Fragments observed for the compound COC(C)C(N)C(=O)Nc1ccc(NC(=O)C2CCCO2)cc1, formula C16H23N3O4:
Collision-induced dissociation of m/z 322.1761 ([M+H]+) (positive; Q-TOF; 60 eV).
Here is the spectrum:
>30% | 107.0610 [C6H7N2+], 109.0765 [C6H9N2+], 71.0498 [C4H7O+], 88.0762 [C4H10NO+], 92.0496 [C6H6N+]
5-30% | 93.0573 [C6H7N+], 132.0686 [C8H8N2+], 119.0606 [C7H7N2+], 80.0500 [C5H6N+], 147.0551 [C8H7N2O+], 146.0835 [C9H10N2+]
CCS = 187.4
